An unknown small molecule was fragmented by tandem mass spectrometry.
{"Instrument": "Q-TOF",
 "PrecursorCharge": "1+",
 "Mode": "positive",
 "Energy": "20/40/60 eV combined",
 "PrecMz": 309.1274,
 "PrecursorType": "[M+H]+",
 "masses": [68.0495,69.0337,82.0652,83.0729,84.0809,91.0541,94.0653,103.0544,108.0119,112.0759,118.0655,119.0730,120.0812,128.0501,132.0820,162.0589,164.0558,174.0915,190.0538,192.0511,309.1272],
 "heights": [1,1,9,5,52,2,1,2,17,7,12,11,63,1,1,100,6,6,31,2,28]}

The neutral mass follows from [M+H]+ as 309.1274 - 1.0073 = 308.1201 Da.
With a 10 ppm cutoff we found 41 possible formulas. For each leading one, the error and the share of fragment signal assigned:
C15H20N2O3S +2.1 ppm, 97%
C10H15F3N6O2 -2.4 ppm, 100%
C11H19F2N4O2P -4.0 ppm, 98%
Both C15H20N2O3S and C10H15F3N6O2 account for the product ions equally. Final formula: C15H20N2O3S (+2.1 ppm, RDBE 7).
Formulas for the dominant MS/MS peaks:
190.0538 C7H12NO3S+, loss of C8H9N
162.0589 C6H12NO2S+, loss of C9H9NO
120.0812 C8H10N+, loss of C7H11NO3S
108.0119 C2H6NO2S+, loss of C13H15NO
84.0809 C5H10N+, loss of C10H11NO3S; tetrahydropyridinium (piperidine type)
Suggested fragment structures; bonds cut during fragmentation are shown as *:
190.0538 *C(=O)C1CCN(S(C)(=O)=O)CC1
162.0589 *C1CCN(S(C)(=O)=O)CC1
120.0812 *N1CCc2ccccc21
84.0809 *C1CCN(*)CC1
These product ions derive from CS(=O)(=O)N1CCC(C(=O)N2CCc3ccccc32)CC1, molecular formula C15H20N2O3S.
